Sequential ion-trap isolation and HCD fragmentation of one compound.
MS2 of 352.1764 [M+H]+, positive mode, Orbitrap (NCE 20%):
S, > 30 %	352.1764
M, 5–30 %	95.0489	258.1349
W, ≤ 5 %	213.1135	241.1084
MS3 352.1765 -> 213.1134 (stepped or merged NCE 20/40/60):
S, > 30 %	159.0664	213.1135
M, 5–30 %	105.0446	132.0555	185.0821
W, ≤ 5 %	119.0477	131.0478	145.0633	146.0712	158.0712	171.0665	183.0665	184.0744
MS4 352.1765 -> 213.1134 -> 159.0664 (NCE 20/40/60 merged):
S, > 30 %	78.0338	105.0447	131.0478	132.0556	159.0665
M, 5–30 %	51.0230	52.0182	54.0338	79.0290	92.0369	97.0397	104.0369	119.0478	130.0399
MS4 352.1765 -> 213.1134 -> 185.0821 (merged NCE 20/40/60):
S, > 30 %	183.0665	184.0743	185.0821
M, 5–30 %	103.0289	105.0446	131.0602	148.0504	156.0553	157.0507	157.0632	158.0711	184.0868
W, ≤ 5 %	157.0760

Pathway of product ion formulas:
C19H22N5O2+ -(C7H9NO2)-> C12H13N4+ -(C4H6)-> C8H7N4+
C19H22N5O2+ -(C7H9NO2)-> C12H13N4+ -(C2H4)-> C10H9N4+
Give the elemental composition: C19H21N5O2. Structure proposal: Cc1ccc(CNC(=O)C2CCN(c3cnc4nccnc4c3)CC2)o1. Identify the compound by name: N-[(5-METHYLFURAN-2-YL)METHYL]-1-{PYRIDO[2,3-B]PYRAZIN-7-YL}PIPERIDINE-4-CARBOXAMIDE.
